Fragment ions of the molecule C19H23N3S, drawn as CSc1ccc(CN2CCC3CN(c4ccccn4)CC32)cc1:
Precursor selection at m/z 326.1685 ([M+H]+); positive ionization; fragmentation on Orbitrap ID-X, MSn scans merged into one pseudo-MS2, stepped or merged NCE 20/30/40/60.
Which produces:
+++ (30-100%): [121.011 [C7H5S+],122.018 [C7H6S+],137.042 [C8H9S+]]
++ (5-30%): [51.023 [C4H3+],52.031 [C4H4+],77.038 [C6H5+],78.046 [C6H6+],95.049,188.118 [C11H14N3+],326.169 [C19H24N3S+]]
+ (0-5%): [68.979,105.045 [C6H5N2+]]
